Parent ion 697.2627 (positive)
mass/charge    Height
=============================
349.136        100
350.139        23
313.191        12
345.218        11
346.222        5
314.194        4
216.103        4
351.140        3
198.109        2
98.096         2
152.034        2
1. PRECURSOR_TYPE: [2M+H]+
2. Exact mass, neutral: 348.1285
3. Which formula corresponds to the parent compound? C18H18F2N2O3
4. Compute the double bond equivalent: 10
5. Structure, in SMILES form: COc1cc(=O)[nH]cc1C(=O)N1CCC(c2c(F)cccc2F)CC1
6. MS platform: Bruker timsTOF Pro 2
7. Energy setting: 40 eV
8. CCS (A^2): 273.7
